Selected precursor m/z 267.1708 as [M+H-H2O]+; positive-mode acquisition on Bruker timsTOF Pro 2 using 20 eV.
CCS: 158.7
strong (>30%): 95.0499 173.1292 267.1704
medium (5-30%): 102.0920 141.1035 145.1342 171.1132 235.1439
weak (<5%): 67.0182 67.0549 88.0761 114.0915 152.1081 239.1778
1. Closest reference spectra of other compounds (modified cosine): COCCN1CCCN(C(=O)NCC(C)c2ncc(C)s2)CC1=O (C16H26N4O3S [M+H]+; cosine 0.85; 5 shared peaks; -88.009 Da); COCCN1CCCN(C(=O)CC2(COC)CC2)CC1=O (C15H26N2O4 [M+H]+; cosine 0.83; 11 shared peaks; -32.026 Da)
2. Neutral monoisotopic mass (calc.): 284.1736
3. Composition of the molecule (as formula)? C14H24N2O4
4. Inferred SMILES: COCCN1CCCN(C(=O)CC2(O)CCC2)CC1=O
